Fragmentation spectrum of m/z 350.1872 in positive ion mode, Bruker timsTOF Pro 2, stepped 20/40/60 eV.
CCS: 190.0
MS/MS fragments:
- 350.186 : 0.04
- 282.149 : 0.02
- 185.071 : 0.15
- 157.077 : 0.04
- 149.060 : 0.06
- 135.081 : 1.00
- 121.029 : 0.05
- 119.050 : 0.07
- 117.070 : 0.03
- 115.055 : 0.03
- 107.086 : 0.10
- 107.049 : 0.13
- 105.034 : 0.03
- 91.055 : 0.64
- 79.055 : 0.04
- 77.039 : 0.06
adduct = [M+H]+
neutral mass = 349.1790
precursor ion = C21H24N3O2+
fragments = 185.071 C11H9N2O+, 135.081 C9H11O+, 107.086 C8H11+, 107.049 C7H7O+, 91.055 C7H7+
diagnostic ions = 105.034 = benzoyl; 91.055 = benzyl/tropylium; 77.039 = phenyl
formula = C21H23N3O2
rdbe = 12
groups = amide; benzene ring; pyrazole
smiles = CCOc1ccccc1CN(C)C(=O)c1ccc(Cn2cccn2)cc1
